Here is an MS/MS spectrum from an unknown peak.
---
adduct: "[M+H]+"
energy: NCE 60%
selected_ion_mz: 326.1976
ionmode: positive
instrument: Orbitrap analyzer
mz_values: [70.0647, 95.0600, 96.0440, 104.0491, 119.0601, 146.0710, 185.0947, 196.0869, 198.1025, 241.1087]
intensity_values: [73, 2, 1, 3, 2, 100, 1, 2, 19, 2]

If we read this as [M+H]+, the neutral should be 326.1976 - 1.0073 = 325.1903 Da.
11 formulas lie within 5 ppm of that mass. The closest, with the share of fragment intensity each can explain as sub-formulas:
C18H23N5O +0.2 ppm, 100%
C15H24FN5O2 -3.3 ppm, 88%
C16H28N3O2P -4.9 ppm, 88%
Since C18H23N5O explains more fragment intensity than any rival, it was chosen (+0.2 ppm, RDBE 10).
Observed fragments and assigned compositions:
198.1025 C12H12N3+, loss of C6H12N2O
146.0710 C8H8N3+, loss of C10H16N2O
70.0647 C4H8N+, loss of C14H16N4O; pyrrolinium (proline/pyrrolidine immonium)
Explained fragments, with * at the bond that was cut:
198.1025 *CCCC(*)c1nc(-c2ccccc2)n[nH]1
146.0710 *c1nc(-c2ccccc2)n[nH]1
70.0647 *C1CCCN1*
Best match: O=C(NC1CCCC1)N1CCCC1c1nc(-c2ccccc2)n[nH]1 [C18H23N5O]
